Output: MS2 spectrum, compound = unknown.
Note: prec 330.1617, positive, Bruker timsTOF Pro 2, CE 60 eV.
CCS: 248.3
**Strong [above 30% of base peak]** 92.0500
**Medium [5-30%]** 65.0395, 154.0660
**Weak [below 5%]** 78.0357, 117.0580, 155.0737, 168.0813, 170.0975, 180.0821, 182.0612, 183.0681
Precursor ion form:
[M+H]+
Suggest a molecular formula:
C18H20FN3O2
Suggested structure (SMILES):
NC(=O)C1CC(F)CN1Cc1ccc(OCc2ccccn2)cc1
